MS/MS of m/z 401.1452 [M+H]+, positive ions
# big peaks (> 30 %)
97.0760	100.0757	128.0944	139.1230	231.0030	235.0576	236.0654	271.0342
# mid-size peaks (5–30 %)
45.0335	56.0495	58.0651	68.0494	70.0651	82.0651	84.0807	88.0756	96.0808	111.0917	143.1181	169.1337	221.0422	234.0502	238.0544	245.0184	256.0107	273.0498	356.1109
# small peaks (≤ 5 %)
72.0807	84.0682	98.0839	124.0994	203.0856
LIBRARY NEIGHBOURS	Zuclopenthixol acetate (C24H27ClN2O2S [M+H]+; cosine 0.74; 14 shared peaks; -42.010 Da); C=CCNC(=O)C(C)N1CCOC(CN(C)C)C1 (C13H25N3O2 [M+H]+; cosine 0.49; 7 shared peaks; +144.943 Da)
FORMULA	C22H25ClN2OS
PRECURSOR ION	C22H26ClN2OS+
NAME	Zuclopenthixol
SMILES	OCCN1CCN(CCC=C2c3ccccc3Sc3ccc(Cl)cc32)CC1
INSTRUMENT	Orbitrap ID-X
COLLISION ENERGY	NCE 45%
